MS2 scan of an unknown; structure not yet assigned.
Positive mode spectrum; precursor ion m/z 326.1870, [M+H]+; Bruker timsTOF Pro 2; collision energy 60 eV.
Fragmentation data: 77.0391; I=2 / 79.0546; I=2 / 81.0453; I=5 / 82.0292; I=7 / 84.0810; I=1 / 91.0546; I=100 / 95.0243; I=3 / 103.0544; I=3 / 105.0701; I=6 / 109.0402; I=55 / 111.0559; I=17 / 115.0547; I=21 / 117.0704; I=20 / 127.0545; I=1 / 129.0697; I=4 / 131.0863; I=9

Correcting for [M+H]+, the parent compound comes out at 326.1870 - 1.0073 = 325.1797 Da.
Within 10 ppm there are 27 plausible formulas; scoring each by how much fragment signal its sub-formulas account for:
C16H24FN3O3 -1.4 ppm, 99%
C19H23N3O2 +2.1 ppm, 100%
C12H20FN9O +6.9 ppm, 100%
Fragment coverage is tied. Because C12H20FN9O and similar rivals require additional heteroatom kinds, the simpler C19H23N3O2 is chosen (+2.1 ppm; RDBE 10).
Subformula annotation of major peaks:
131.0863 C10H11+, loss of C9H13N3O2
117.0704 C9H9+, loss of C10H15N3O2
115.0547 C9H7+, loss of C10H17N3O2
111.0559 C5H7N2O+, loss of C14H17NO
109.0402 C5H5N2O+, loss of C14H19NO
105.0701 C8H9+, loss of C11H15N3O2
91.0546 C7H7+, loss of C12H17N3O2; benzyl/tropylium
82.0292 C4H4NO+, loss of C15H20N2O
81.0453 C4H5N2+, loss of C15H19NO2
Fragments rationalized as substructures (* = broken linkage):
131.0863 *CC(*)CCc1ccccc1
117.0704 *C(*)CCc1ccccc1
115.0547 *C(*)CCc1ccccc1
111.0559 *c1ccnc(OC)n1
What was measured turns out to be COc1nccc(C(=O)N2CCCCC2CCc2ccccc2)n1, i.e. C19H23N3O2.
